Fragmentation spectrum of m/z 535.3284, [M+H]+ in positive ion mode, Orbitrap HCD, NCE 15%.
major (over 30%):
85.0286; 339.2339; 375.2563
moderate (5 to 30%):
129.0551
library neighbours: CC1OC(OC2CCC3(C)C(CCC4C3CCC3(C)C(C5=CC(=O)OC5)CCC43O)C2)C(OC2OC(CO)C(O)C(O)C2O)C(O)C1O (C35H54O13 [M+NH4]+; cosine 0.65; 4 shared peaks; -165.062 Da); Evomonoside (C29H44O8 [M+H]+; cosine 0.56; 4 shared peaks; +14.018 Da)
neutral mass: 534.3193
candidate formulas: C31H48ClFN2S (+0.1 ppm), C22H48ClFN4O7 (+2.9 ppm), C30H46O8 (+3.5 ppm); 86 CHNOPSFCl formulas within 5 ppm
formula: C30H46O8
np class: Terpenoids / Steroids / Cardenolides
name: Neriifolin
smiles: C1CC2(C)C(C3=CC(=O)OC3)CCC2(O)C2CCC3CC(OC4OC(C)C(O)C(OC)C4O)CCC3(C)C12
reported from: Nerium oleander, Thevetia peruviana, Cerbera manghas, among others
